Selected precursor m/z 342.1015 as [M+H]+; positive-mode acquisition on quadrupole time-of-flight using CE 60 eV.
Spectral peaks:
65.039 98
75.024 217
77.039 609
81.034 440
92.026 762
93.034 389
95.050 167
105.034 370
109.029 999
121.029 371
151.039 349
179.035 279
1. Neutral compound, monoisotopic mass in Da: 341.0933
2. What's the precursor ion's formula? C15H20NO6S+
3. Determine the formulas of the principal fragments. 179.035 C9H7O4+, 151.039 C8H7O3+, 121.029 C7H5O2+, 105.034 C7H5O+, 93.034 C6H5O+, 92.026 C6H4O+, 81.034 C5H5O+, 77.039 C6H5+
4. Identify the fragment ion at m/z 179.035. C9H7O4+
5. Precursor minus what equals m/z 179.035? C6H13NO2S
6. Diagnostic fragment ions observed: 105.034 = benzoyl; 77.039 = phenyl
7. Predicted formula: C15H19NO6S
8. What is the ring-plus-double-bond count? 7
9. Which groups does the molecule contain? carboxylic acid; amide; benzene ring
10. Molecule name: 2-[3-(6-methyl-1,1-dioxo-1lambda6,4-thiazepane-4-carbonyl)phenoxy]acetic acid
11. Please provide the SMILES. CC1CN(C(=O)c2cccc(OCC(=O)O)c2)CCS(=O)(=O)C1
